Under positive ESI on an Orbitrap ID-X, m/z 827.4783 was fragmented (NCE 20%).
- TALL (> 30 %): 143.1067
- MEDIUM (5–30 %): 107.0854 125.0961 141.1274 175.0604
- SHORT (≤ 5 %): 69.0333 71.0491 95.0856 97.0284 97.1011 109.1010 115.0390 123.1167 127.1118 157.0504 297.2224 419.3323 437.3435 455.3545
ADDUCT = [M+H]+
FORMULA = C43H70O15
NAME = Isoastragaloside II
SMILES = CC(=O)OC1C(O)COC(OC2CCC34CC35CCC3(C)C(C6(C)CCC(C(C)(C)O)O6)C(O)CC3(C)C5CC(OC3OC(CO)C(O)C(O)C3O)C4C2(C)C)C1O
